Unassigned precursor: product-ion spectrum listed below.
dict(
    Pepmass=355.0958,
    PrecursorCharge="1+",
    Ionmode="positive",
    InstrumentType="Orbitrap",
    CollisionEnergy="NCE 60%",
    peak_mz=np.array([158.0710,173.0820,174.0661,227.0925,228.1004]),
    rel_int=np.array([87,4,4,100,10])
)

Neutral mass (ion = [M+H]+): 355.0958 - 1.0073 = 354.0885 Da.
Elemental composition C18H15ClN4O2 (+0.5 ppm, RDBE 13), picked from 64 formulas within 5 ppm.
Fragment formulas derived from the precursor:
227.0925 C12H11N4O+, loss of C6H5ClO
173.0820 C9H9N4+, loss of C9H7ClO2
Substructure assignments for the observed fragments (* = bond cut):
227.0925 *C(C)c1nc(-c2ccc3ncn(C)c3c2)no1
This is 6-{5-[1-(3-CHLOROPHENOXY)ETHYL]-1,2,4-OXADIAZOL-3-YL}-1-METHYL-1H-1,3-BENZODIAZOLE (C18H15ClN4O2): CC(Oc1cccc(Cl)c1)c1nc(-c2ccc3ncn(C)c3c2)no1
